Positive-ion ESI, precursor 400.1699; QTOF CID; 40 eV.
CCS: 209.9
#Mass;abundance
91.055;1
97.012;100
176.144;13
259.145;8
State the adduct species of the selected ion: [M+H]+
Formulas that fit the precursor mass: C18H23F6NO2 (-1.7 ppm), C21H25N3O3S (+2.4 ppm), C10H25ClF3N7O4 (+4.4 ppm), C17H26F4NO3P (+10.0 ppm); 107 CHNOPSFCl formulas within 10 ppm
Which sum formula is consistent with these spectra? C21H25N3O3S
Label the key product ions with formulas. 259.145 C15H19N2O2+, 176.144 C12H18N+, 97.012 C5H5S+
Does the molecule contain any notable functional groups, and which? amide; benzene ring; piperidine; thiophene
Please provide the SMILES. O=C(NCC(=O)N1CCC(Cc2ccccc2)CC1)C(=O)NCc1cccs1
